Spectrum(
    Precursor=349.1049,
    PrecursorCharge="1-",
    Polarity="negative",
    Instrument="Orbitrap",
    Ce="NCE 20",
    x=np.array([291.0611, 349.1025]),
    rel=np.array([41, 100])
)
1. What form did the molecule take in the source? [M-H]-
2. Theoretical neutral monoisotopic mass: 350.1123
3. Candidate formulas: C17H22N2O2S2 (-0.3 ppm), C8H24FN6O2PS2 (-0.6 ppm), C13H18F3N4O2P (+0.7 ppm), C17H19F5S (-1.7 ppm), C12H23ClF3N2O2P (-4.6 ppm); 55 CHNOPSFCl formulas within 5 ppm
4. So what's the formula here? C17H22N2O2S2
5. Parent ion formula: C17H21N2O2S2-
6. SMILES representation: CC1(C)Cc2c(sc3[nH]c(=S)n(C4CCCCC4)c(=O)c23)CO1
